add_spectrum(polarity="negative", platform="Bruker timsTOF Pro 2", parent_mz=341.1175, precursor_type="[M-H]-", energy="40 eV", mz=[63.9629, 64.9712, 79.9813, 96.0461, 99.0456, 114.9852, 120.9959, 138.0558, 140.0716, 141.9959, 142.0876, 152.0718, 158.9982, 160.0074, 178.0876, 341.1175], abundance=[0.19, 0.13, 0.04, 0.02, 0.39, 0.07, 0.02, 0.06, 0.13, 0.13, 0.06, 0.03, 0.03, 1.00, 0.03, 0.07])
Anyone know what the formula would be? C15H22N2O5S
Molecular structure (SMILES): O=C(C1CC1C)N1CCOC(CS(=O)(=O)NCc2ccco2)C1
